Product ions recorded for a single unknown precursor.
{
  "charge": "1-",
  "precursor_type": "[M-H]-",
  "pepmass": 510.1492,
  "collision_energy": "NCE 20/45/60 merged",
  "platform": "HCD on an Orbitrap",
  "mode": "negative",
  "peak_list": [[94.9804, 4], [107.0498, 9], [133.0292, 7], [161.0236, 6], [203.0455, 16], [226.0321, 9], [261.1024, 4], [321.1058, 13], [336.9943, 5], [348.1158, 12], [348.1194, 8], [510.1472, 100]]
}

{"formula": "C29H25N3O4S", "smiles": "Cc1ccccc1C(=O)N1CCc2cc(-c3nc(NC(=O)Cc4ccc5c(c4)OCO5)sc3C)ccc21"}
